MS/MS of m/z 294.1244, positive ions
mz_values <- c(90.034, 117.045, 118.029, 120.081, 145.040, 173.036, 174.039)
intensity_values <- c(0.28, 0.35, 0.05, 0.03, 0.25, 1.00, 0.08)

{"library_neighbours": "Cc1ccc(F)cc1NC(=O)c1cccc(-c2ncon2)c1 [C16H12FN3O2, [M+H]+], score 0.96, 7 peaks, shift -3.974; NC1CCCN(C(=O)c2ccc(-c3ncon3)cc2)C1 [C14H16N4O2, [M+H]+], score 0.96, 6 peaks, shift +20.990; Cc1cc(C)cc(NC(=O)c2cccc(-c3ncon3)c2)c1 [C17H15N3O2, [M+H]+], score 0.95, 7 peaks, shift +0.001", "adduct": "[M+H]+", "formula": "C17H15N3O2", "fragments": "173.036 C9H5N2O2+, 145.040 C8H5N2O+, 120.081 C8H10N+, 118.029 C7H4NO+, 117.045 C7H5N2+, 90.034 C6H4N+", "groups": "amide, benzene ring", "smiles": "n1ocnc1-c1cccc(C(=O)Nc2ccc(CC)cc2)c1", "instrument": "Bruker timsTOF Pro 2", "collision_energy": "40 eV", "ccs": "173.5"}
